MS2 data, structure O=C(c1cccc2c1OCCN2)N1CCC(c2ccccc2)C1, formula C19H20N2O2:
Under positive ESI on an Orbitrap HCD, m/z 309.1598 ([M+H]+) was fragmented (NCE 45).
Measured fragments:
79.054	21	C6H7+
91.054	84	C7H7+
105.033	27	C7H5O+
106.065	68	C7H8N+
129.070	28	C10H9+
131.085	377	C10H11+
134.060	46	C8H8NO+
146.096	22	C10H12N+
152.070	44
162.055	999	C9H8NO2+
